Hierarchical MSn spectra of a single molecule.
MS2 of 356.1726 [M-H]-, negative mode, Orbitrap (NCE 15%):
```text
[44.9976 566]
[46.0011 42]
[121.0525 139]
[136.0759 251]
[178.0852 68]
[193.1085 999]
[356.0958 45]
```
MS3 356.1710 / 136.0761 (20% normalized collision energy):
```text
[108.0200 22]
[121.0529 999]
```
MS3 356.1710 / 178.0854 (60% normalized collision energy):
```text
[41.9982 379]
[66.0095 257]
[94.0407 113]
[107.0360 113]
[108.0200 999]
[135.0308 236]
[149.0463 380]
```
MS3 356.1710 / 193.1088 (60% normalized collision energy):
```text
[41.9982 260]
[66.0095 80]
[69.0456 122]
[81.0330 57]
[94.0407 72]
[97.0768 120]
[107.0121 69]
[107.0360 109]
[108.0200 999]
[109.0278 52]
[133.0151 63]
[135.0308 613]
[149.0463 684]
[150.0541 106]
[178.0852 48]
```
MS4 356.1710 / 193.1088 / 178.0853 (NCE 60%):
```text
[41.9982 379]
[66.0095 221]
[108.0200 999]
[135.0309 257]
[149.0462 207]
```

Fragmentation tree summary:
C18H22N5O3-, minus C10H12N4O2 gives C8H10NO-
C18H22N5O3-, minus C10H12NO2 gives C8H10N4O-
C18H22N5O3-, minus C9H9NO2 gives C9H13N4O-, minus CH3 gives C8H10N4O-
formula	C18H23N5O3
smiles	COc1ccc(NC(=O)Nc2cnc(OC)nc2N2CCCC2)c(C)c1
